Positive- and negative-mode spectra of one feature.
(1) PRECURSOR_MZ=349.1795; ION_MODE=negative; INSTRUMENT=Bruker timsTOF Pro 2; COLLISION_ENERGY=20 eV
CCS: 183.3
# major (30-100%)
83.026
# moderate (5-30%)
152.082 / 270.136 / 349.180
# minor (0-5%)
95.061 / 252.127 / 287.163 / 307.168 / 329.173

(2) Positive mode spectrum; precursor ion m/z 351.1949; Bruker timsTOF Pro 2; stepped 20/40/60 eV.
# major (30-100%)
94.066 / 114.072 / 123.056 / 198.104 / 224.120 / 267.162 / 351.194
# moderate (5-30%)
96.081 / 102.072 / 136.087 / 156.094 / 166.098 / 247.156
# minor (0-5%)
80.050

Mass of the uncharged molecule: 350.1868 from 349.1795 as [M-H]-; 350.1876 from 351.1949 as [M+H]+.
- Which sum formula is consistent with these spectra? C16H23FN6O2
- Can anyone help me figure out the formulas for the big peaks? from the [M-H]- precursor, 287.163 C14H19N6O-, 152.082 C7H10N3O-, 83.026 C3H3N2O-
- Best-matching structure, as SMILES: CCc1cc(C(=O)N(C)CC2CC(F)CN2Cc2noc(C)n2)[nH]n1
